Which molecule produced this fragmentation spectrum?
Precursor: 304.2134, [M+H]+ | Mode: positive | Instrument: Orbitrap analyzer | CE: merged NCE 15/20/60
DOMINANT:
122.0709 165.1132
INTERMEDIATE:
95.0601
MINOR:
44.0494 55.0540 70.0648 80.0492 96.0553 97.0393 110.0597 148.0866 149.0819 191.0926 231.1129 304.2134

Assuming [M+H]+, subtracting the adduct gives 304.2134 - 1.0073 = 303.2061 Da for the neutral.
5 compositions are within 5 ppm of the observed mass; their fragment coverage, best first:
C16H25N5O +0.7 ppm, 99%
C13H26FN5O2 -3.1 ppm, 9%
C14H30N3O2P -4.8 ppm, 9%
C16H33NS2 +2.2 ppm, 4%
Preferred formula C16H25N5O -- +0.7 ppm, RDBE 7, strongest fragment support.
Explained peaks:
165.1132 C8H13N4+, loss of C8H13NO
148.0866 C8H10N3+, loss of C8H16N2O
122.0709 C6H8N3+, loss of C10H18N2O
95.0601 C5H7N2+, loss of C11H19N3O
80.0492 C5H6N+, loss of C11H20N4O
We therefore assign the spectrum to CC1(C)CCC(NC(=O)N2CCN(c3ncccn3)CC2)C1, a compound of formula C16H25N5O.
